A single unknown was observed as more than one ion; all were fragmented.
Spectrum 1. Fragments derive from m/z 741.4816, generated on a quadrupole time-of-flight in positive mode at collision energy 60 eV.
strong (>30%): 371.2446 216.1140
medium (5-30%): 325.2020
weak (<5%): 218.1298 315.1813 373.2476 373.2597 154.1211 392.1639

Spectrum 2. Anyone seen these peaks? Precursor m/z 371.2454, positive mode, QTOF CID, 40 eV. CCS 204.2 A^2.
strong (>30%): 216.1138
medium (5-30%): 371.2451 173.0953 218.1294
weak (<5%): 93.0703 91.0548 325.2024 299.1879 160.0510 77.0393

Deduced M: 370.2372 from 741.4816 as [2M+H]+, 370.2381 from 371.2454 as [M+H]+.
FORMULA	C21H30N4O2
FRAGMENTS	from the [M+H]+ precursor, 218.1294 C12H16N3O+, 216.1138 C12H14N3O+
SMILES	CCOC1CC2(CCN(C(=O)c3cnc4c(c3)c(C(C)(C)C)nn4C)C2)C1
